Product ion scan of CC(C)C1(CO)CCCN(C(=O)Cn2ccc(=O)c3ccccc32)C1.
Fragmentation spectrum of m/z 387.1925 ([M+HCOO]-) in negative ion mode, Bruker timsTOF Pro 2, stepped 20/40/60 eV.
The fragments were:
S [30-100%]: [158.061 [C10H8NO-]; 341.186 [C20H25N2O3-]]
M [5-30%]: [144.045 [C9H6NO-]; 184.040 [C11H6NO2-]; 186.056 [C11H8NO2-]]
W [0-5%]: [128.050 [C9H6N-]; 157.053 [C10H7NO-]; 311.176 [C19H23N2O2-]; 387.190]
CCS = 194.1
